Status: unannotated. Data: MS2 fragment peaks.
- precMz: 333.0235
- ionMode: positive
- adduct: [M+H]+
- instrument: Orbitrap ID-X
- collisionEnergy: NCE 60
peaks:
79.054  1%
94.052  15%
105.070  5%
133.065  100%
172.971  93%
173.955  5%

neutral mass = 332.0160
precursor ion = C15H14BrN2O2+
fragments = 172.971 C5H6BrN2+; 133.065 C9H9O+; 105.070 C8H9+; 94.052 C5H6N2+
formula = C15H13BrN2O2
rdbe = 10
groups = amide, benzene ring, pyridine, aryl bromide
smiles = O=C(Cc1ccc2c(c1)CCO2)Nc1ccc(Br)cn1
